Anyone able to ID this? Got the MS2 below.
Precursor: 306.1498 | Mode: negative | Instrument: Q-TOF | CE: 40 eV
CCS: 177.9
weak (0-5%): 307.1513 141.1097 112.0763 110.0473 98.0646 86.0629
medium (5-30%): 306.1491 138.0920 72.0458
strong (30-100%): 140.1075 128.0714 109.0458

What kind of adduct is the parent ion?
[M-H]-
Provide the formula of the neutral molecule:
C17H22FNO3
Enter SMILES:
CC(CCc1ccccc1F)C(=O)N1CCC(C(=O)O)CC1
